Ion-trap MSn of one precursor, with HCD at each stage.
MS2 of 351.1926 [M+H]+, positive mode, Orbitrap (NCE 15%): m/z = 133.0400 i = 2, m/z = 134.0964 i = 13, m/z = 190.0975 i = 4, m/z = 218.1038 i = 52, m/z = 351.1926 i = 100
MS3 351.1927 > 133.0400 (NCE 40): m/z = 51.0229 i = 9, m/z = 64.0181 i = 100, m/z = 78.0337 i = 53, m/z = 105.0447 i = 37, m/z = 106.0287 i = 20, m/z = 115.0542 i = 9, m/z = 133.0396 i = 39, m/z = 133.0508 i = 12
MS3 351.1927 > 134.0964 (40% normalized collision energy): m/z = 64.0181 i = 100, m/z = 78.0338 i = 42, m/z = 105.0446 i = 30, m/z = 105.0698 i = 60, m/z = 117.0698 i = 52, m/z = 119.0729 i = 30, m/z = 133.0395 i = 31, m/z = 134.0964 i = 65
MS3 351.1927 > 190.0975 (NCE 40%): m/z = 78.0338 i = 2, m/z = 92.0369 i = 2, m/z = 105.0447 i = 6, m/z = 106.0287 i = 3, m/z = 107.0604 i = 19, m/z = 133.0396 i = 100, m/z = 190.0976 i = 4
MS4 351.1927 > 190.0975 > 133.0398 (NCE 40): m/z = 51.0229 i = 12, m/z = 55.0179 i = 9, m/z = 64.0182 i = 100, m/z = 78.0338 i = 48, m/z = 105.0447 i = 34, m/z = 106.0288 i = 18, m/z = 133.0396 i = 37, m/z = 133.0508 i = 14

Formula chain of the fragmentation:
C19H23N6O+ -(C10H11N5O)-> C9H12N+
Elemental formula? C19H22N6O
Structure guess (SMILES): CC(CNC(=O)c1cnc2c(c1)nnn2C)N1CCc2ccccc2C1
What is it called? 3-methyl-N-[2-(1,2,3,4-tetrahydroisoquinolin-2-yl)propyl]-3H-[1,2,3]triazolo[4,5-b]pyridine-6-carboxamide
